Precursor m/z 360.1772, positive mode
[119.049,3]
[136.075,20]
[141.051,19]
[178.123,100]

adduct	[M+H-H2O]+
formula	C21H25F2NO3
precursor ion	C21H24F2NO2+
groups	amide; alcohol; benzene ring; aryl fluoride
smiles	CC(C)Oc1ccc(C(O)CNC(=O)CC(C)c2ccc(F)cc2F)cc1
instrument	Orbitrap ID-X
collision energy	30% (normalized)
